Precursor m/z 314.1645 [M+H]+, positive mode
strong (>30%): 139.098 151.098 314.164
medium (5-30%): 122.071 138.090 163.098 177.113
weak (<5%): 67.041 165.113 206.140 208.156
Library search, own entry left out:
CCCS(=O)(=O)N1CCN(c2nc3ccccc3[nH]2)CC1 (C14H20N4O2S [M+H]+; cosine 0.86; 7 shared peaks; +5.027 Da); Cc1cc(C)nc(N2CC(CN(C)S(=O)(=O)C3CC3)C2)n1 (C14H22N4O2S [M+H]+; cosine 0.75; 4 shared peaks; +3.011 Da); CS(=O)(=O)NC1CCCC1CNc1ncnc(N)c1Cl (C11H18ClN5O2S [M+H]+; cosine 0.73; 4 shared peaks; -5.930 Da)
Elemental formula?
C13H23N5O2S
Interpreted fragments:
151.098 C7H11N4+, 139.098 C6H11N4+, 138.090 C6H10N4+
Detected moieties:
sulfonamide, piperazine
Structure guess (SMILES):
CCCS(=O)(=O)N1CCN(c2cc(N(C)C)cnn2)CC1
Instrument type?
Orbitrap ID-X
Which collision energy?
stepped or merged NCE 20/45/60
